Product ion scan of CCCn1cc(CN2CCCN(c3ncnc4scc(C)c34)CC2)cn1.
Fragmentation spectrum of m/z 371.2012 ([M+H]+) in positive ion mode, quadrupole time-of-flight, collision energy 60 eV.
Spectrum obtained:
abundant: 123.0923 [C7H11N2+]	81.0455 [C4H5N2+]
less abundant: 178.0447 [C8H8N3S+]	165.0492	151.0338 [C7H7N2S+]
low abundance: 192.0606 [C9H10N3S+]	150.0259 [C7H6N2S+]	124.0224
Ion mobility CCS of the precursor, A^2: 182.8
